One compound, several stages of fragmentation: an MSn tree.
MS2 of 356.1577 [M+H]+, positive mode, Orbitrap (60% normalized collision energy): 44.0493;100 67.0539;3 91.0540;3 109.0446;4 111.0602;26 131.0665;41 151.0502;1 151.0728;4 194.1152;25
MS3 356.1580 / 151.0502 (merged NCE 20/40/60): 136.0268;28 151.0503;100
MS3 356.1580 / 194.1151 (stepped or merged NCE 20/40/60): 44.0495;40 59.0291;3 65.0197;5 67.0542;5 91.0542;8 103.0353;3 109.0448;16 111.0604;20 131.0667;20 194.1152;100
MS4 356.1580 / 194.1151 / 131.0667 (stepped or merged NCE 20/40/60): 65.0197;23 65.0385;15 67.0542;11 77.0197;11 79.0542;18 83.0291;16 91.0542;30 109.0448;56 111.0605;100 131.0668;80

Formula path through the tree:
C17H21F3N3O2+, minus C8H6N2O2 gives C9H15F3N+, minus C2H6FN gives C7H9F2+
1. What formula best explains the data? C17H20F3N3O2
2. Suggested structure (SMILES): CN(Cc1nnc(-c2ccccc2O)o1)C1CCC(C(F)(F)F)CC1
